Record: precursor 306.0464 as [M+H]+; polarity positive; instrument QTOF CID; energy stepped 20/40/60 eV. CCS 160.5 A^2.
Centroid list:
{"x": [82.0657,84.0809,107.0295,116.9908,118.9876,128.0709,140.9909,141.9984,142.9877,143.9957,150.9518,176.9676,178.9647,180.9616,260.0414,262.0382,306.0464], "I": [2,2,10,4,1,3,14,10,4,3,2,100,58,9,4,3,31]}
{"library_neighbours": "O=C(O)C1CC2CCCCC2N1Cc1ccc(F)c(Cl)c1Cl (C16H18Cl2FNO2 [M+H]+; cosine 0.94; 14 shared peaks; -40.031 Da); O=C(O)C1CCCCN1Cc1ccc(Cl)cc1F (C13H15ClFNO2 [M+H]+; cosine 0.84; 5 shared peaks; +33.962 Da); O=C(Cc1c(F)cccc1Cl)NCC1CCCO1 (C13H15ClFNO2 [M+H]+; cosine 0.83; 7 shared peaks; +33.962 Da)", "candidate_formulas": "C13H14Cl2FNO2 (+1.8 ppm), C8H13F2NO7S (+3.4 ppm), C13H17Cl2NOS (-5.5 ppm), C16H13Cl2NO (+5.6 ppm), C9H9F6N3S (-9.9 ppm); 60 CHNOPSFCl formulas within 10 ppm", "formula": "C13H14Cl2FNO2", "neutral_losses": "CH2O2 (formic acid (or H2O + CO)) to 260.0414", "smiles": "O=C(O)C1CCCCN1Cc1ccc(F)c(Cl)c1Cl", "name": "1-[(2,3-dichloro-4-fluorophenyl)methyl]piperidine-2-carboxylic acid"}
